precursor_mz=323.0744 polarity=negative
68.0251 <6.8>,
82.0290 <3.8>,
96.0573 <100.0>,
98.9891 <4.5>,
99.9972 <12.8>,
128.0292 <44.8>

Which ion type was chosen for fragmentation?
[M-H]-
Which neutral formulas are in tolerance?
C14H17ClN4OS (+1.6 ppm), C16H14F2O5 (+2.3 ppm), C13H21ClO5S (+5.7 ppm), C10H19ClF2O7 (+9.1 ppm); 81 CHNOPSFCl formulas within 10 ppm
From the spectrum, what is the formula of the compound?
C14H17ClN4OS
Which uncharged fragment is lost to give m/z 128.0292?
C10H10ClNO
Contained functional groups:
amide; thioether; benzene ring; aryl chloride
Compound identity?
N-[(4-chlorophenyl)methyl]-2-[(4-ethyl-4H-1,2,4-triazol-3-yl)sulfanyl]propanamide
Please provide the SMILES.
CCn1cnnc1SC(C)C(=O)NCc1ccc(Cl)cc1
Instrument:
Bruker timsTOF Pro 2
Which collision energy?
60 eV
Collision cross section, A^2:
173.3
